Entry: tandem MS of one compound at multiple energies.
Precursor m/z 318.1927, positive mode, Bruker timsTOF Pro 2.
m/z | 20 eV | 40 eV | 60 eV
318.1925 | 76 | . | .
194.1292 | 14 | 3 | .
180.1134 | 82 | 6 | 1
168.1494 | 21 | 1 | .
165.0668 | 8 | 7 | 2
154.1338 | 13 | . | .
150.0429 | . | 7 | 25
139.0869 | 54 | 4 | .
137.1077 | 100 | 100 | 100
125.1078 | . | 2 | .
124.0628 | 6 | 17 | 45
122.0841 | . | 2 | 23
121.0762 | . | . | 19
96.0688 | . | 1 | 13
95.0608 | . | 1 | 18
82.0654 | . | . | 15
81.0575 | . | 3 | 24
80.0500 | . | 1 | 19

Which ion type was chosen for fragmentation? [M+H]+
Top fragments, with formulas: 180.1134 C9H14N3O+, 154.1338 C8H16N3+, 139.0869 C7H11N2O+, 137.1077 C8H13N2+, 122.0841 C7H10N2+, 121.0762 C7H9N2+, 96.0688 C5H8N2+, 95.0608 C5H7N2+
From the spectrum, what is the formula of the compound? C16H23N5O2
Structure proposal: COc1ncc(C)cc1NC(=O)NCCc1c(C)nn(C)c1C
